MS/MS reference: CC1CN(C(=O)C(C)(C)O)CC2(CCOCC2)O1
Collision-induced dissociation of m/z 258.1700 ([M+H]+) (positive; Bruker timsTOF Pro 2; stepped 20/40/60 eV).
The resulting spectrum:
97.0651  23 "C6H9O+" | 98.0966  5 "C6H12N+" | 154.1236  12 "C9H16NO+" | 162.1122  6 "C7H16NO3+" | 172.1335  29 "C9H18NO2+" | 212.1646  14 "C12H22NO2+" | 240.1600  7 "C13H22NO3+" | 258.1706  100 "C13H24NO4+"
